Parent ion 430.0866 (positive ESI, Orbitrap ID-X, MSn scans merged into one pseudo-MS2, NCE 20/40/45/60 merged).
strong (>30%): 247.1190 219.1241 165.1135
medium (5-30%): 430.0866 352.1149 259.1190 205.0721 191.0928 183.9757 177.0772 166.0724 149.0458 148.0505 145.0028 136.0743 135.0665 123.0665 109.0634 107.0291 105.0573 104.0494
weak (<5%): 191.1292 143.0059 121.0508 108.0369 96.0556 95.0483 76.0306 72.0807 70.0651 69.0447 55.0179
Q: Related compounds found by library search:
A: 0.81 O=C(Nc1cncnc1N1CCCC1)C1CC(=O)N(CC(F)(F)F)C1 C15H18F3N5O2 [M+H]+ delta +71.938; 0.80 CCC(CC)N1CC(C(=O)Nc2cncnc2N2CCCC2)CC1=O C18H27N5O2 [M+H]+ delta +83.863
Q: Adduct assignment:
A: [M+H]+
Q: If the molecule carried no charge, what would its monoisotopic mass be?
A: 429.0800
Q: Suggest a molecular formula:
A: C19H20BrN5O2
Q: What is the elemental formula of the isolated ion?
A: C19H21BrN5O2+
Q: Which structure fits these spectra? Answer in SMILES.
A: c1ccc(N2CC(C(=O)Nc3cncnc3N3CCCC3)CC2=O)cc1Br
